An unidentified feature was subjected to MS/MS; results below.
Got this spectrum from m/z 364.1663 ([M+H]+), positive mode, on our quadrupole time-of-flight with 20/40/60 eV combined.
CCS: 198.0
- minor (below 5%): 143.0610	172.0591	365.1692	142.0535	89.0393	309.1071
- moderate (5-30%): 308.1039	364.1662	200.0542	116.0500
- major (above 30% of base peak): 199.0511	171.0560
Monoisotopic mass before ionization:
363.1583
What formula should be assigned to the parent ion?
C21H22N3O3+
Fragmentation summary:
308.1039 C17H14N3O3+, 199.0511 C11H7N2O2+, 171.0560 C10H7N2O+, 143.0610 C9H7N2+
Fragment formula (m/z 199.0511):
C11H7N2O2+
What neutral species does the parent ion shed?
C4H8 (butene) to 308.1039
Which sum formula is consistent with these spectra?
C21H21N3O3
Note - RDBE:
13
Which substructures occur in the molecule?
amide; phenol; benzene ring
Translate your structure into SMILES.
CC(C)(C)c1ccc(O)c(NC(=O)c2cccc(Oc3cnccn3)c2)c1
